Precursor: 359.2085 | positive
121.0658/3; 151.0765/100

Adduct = [M+H]+
Formula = C19H26N4O3
Rdbe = 9
Groups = lactam; methoxy; secondary amine; benzene ring; imidazole
Smiles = COc1ccc(CNCC2CC(=O)N(C)C2c2nccn2C)c(OC)c1
Instrument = Bruker timsTOF Pro 2
Collision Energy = 20 eV
Ccs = 188.9
